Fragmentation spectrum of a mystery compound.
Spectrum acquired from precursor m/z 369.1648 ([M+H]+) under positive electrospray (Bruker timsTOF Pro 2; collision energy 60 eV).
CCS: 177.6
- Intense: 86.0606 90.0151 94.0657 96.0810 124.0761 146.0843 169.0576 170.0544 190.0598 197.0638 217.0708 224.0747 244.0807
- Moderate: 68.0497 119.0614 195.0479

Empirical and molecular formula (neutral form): C16H19F3N6O. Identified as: 1'-[7,8-dimethyl-3-(trifluoromethyl)-[1,2,4]triazolo[4,3-b]pyridazin-6-yl]-[1,3'-bipyrrolidin]-2-one. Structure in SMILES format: Cc1c(C)c(N2CCC(N3CCCC3=O)C2)nn2c(C(F)(F)F)nnc12.
